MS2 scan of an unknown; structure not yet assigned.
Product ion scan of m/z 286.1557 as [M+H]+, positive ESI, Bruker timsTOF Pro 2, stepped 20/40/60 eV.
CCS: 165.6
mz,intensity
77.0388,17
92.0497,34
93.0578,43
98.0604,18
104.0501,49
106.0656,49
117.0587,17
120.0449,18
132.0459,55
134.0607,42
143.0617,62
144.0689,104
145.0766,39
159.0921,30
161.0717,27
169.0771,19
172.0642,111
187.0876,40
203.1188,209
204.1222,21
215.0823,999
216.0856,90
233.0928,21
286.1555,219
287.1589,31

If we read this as [M+H]+, the neutral should be 286.1557 - 1.0073 = 285.1484 Da.
Q: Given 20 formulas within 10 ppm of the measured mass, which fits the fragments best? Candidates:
C7H21FN7O2P +2.1 ppm, 72%
C16H19N3O2 +2.4 ppm, 86%
C11H20ClN7 +5.4 ppm, 78%
C16H19N3O2 is favoured by the fragmentation data (+2.4 ppm; RDBE 9).
Interpreting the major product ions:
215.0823 C12H11N2O2+, loss of pyrrolidine (C4H9N)
203.1188 C12H15N2O+, loss of C4H5NO
172.0642 C10H8N2O+, loss of C6H12NO
144.0689 C9H8N2+, loss of C7H12NO2
143.0617 C9H7N2+, loss of C7H13NO2
132.0459 C8H6NO+, loss of C8H14N2O
106.0656 C7H8N+, loss of C9H12N2O2
The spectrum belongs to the C16H19N3O2 compound Cc1cc(CNc2cccc(C(=O)N3CCCC3)c2)no1.
